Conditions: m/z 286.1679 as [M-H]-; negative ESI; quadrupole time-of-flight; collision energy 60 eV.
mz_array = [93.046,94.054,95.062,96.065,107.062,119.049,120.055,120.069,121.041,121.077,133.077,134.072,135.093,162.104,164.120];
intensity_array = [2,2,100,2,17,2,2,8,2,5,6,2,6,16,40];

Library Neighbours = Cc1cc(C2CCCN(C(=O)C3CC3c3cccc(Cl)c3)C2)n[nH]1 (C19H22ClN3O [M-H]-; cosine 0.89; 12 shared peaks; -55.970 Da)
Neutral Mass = 287.1746
Formula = C15H21N5O
Fragments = 164.120 C9H14N3-, 162.104 C9H12N3-, 135.093 C8H11N2-, 133.077 C8H9N2-, 121.077 C7H9N2-, 120.069 C7H8N2-, 107.062 C6H7N2-, 95.062 C5H7N2-
Smiles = Cc1cc(C2CCCN(C(=O)CCc3c[nH]cn3)C2)[nH]n1
